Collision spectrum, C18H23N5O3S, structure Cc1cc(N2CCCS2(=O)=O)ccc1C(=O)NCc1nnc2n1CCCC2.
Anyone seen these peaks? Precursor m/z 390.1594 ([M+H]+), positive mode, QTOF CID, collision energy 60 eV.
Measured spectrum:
<pre>
(91.0553,14)
(117.0581,14)
(118.0664,12)
(130.0660,3)
(131.0741,6)
(136.0881,2)
(146.0612,100)
(146.0977,2)
(174.0919,3)
(210.0591,2)
(238.0538,43)
</pre>
Collision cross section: 203.2
